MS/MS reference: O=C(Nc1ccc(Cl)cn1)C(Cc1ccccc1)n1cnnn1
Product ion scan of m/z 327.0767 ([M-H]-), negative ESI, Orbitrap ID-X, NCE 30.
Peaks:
[
• 41.014 ... 4
• 69.020 ... 100
• 127.006 ... 6
• 208.015 ... 11
• 257.048 ... 19
]
